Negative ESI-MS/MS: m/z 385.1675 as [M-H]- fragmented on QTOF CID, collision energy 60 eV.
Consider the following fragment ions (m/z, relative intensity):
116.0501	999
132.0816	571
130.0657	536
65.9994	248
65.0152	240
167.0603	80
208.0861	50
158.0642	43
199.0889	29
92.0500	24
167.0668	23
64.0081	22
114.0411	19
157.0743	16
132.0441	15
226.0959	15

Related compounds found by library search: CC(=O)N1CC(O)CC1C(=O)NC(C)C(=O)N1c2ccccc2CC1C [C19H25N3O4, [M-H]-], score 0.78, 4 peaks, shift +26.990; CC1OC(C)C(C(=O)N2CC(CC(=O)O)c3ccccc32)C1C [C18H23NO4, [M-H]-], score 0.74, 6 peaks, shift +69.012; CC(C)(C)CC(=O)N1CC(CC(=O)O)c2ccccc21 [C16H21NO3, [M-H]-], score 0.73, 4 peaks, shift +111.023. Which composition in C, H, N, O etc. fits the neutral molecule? C23H22N4O2. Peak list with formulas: 132.0816 C9H10N-; 130.0657 C9H8N-; 116.0501 C8H6N-. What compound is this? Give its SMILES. CC1Cc2ccccc2N1C(=O)c1cc(C(=O)N2c3ccccc3CC2C)[nH]n1.
